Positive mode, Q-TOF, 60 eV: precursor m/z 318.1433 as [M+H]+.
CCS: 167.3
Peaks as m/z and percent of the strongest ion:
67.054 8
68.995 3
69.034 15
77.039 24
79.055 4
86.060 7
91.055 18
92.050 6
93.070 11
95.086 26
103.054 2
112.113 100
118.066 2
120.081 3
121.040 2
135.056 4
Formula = C14H18F3N3O2
Name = N-{1-[5-(trifluoromethyl)-1,2,4-oxadiazol-3-yl]cycloheptyl}cyclopropanecarboxamide
Smiles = C1(NC(=O)C2CC2)(c2noc(C(F)(F)F)n2)CCCCCC1
